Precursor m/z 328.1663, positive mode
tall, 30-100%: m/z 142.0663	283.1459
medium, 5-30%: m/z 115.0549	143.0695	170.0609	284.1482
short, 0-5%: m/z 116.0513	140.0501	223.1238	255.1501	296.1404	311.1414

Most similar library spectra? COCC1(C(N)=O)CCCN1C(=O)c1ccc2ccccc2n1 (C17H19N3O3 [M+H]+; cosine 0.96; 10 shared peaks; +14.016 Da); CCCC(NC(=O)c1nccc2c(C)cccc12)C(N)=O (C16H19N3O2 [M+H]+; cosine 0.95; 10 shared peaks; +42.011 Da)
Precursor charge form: [M+H]+
Formula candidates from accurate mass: C18H21N3O3 (+2.2 ppm), C15H25ClF3NO (+4.1 ppm), C15H22F5NO (-9.6 ppm); 36 CHNOPSFCl formulas within 10 ppm
Predicted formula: C18H21N3O3
Parent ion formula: C18H22N3O3+
Elucidated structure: COCC1(C(N)=O)CCCN1C(=O)c1ccc2cc(C)ccc2n1
Instrument: Bruker timsTOF Pro 2
Collision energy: 20/40/60 eV combined
Collision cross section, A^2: 172.5
